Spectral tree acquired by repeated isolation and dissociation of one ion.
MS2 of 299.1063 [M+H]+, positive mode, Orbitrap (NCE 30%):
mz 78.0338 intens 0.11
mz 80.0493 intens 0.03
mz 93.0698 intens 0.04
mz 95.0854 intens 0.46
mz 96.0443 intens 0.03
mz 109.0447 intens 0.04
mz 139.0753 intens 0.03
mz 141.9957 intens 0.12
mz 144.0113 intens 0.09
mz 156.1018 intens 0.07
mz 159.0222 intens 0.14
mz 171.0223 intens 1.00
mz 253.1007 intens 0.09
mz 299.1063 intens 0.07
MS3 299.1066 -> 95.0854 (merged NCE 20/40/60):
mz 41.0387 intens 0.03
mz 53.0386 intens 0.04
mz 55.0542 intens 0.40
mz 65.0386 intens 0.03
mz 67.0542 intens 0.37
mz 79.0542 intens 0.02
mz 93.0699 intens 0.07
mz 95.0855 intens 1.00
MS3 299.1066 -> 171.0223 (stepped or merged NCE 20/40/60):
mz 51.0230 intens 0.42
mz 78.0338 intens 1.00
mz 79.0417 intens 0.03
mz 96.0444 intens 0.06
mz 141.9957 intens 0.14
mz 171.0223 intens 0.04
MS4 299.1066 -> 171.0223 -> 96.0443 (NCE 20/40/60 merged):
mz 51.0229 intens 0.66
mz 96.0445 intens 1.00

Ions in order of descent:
C13H19N2O4S+ -(C6H8N2O4S)-> C7H11+
C13H19N2O4S+ -(C7H12O2)-> C6H7N2O2S+
Question: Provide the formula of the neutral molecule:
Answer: C13H18N2O4S
Question: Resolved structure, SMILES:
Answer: O=C(O)C1CCC(CNS(=O)(=O)c2cccnc2)CC1
Question: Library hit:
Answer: (1r,4r)-4-[(pyridine-3-sulfonamido)methyl]cyclohexane-1-carboxylic acid
